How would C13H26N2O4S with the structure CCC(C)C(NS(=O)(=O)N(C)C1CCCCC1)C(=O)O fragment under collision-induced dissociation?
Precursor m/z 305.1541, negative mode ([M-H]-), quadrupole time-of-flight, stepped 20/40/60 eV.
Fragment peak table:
 Product m/z    Abundance
     63.9635            8
     64.9719           27
     79.9579           11
    148.0439           61
    164.0390           22
    192.0341          100
    305.1549            5
CCS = 170.5
